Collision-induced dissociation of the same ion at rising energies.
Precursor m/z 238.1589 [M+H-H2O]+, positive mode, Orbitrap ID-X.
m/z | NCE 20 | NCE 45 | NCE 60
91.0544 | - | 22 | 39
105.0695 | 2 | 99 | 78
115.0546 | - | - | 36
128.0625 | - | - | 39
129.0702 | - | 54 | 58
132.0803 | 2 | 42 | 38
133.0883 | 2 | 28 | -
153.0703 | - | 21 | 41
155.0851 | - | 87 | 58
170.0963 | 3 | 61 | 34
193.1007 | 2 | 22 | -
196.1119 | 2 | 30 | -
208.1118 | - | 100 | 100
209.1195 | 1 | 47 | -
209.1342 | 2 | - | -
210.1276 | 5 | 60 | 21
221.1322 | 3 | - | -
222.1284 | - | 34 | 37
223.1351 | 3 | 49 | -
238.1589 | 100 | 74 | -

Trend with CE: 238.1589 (C17H20N+) dominant early, 208.1118 (C15H14N+) dominant late.
1. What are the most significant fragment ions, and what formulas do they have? 223.1351 C16H17N+; 222.1284 C16H16N+; 210.1276 C15H16N+; 209.1195 C15H15N+; 208.1118 C15H14N+; 196.1119 C14H14N+; 193.1007 C15H13+; 170.0963 C12H12N+
2. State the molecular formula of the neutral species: C17H21NO
3. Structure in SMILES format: Cc1cccc(C#CC2(O)CCCC3NCCC32)c1
4. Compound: UNII-3I7Q54OZV9
